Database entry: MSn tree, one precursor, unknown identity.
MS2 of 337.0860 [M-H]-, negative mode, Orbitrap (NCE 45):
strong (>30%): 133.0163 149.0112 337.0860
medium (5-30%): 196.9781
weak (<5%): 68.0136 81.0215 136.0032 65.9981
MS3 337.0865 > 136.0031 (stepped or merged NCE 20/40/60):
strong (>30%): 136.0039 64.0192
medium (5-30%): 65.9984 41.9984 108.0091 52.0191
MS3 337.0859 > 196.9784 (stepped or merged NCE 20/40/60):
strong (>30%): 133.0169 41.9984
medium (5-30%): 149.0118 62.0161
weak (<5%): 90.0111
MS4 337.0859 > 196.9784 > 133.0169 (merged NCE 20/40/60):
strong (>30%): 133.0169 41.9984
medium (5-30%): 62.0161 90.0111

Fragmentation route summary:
C15H17N2O5S- -(C8H14NO)-> C7H3NO4S- -(O2S)-> C7H3NO2-
Formula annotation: C15H18N2O5S. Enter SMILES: O=c1[nH]c2ccc(S(=O)(=O)N3CCOC4(CCCC4)C3)cc2o1.
